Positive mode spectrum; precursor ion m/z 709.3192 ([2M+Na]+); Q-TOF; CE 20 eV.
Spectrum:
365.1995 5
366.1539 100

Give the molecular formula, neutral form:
C17H21N5O3
Annotate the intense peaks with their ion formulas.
366.1539 C17H21N5NaO3+
